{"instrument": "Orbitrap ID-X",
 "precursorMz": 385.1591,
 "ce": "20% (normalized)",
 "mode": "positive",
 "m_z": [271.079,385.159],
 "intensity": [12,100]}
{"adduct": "[M+Na]+", "formula": "C16H22N6O4", "class": "Organic acids and derivatives > Carboxylic acids and derivatives > Amino acids, peptides, and analogues", "name": "protirelin", "smiles": "NC(=O)C1CCCN1C(=O)C(Cc1cnc[nH]1)NC(=O)C1CCC(=O)N1", "main_genus": "Homo"}
